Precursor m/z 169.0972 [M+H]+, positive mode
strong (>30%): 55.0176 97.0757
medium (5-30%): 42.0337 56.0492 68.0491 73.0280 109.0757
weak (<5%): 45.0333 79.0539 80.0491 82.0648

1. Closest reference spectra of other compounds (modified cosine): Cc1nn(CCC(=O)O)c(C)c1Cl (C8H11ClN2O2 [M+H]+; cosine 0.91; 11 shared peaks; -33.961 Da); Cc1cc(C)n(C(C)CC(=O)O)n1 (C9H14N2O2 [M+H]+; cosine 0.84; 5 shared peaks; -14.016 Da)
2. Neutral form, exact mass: 168.0899
3. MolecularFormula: C8H12N2O2
4. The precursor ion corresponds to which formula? C8H13N2O2+
5. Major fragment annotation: 109.0757 C6H9N2+; 97.0757 C5H9N2+; 73.0280 C3H5O2+; 55.0176 C3H3O+
6. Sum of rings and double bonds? 4
7. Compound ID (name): 3-(3,5-dimethyl-1H-pyrazol-1-yl)propanoic acid
8. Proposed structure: Cc1cc(C)n(CCC(=O)O)n1
9. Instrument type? Orbitrap ID-X
10. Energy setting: NCE 60
